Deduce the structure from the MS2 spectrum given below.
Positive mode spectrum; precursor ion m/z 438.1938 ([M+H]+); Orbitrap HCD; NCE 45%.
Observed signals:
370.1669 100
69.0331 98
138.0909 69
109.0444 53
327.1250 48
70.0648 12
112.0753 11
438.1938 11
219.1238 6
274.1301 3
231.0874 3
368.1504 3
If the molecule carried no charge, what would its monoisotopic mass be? 437.1863. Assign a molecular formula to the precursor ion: C23H25FN5O3+. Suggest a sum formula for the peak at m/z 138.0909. C8H12NO+. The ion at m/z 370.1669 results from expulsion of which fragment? C4H4O. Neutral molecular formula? C23H24FN5O3. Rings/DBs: 14. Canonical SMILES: Cn1c(=O)n(Cc2ccccc2F)c(=O)c2c(N3CCN(C(=O)C4CC4)CC3)ccnc21.
